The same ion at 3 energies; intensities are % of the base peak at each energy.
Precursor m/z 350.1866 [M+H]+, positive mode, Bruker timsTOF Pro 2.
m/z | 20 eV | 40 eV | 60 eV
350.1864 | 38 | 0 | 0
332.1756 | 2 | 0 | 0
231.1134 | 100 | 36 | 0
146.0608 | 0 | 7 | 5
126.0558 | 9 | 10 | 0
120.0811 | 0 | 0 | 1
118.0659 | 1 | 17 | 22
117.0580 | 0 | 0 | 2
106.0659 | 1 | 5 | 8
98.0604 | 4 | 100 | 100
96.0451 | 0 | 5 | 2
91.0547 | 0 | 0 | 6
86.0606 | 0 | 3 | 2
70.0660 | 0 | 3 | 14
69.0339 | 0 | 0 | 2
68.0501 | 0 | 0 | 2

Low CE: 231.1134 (C13H15N2O2+) most intense. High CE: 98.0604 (C5H8NO+) most intense.
Question: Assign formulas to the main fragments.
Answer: 231.1134 C13H15N2O2+; 126.0558 C6H8NO2+; 118.0659 C8H8N+; 98.0604 C5H8NO+; 70.0660 C4H8N+
Question: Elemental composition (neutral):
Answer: C21H23N3O2
Question: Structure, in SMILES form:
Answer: O=C(CN1CCCC1=O)Nc1ccccc1CN1CCc2ccccc21
Question: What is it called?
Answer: N-{2-[(2,3-dihydro-1H-indol-1-yl)methyl]phenyl}-2-(2-oxopyrrolidin-1-yl)acetamide
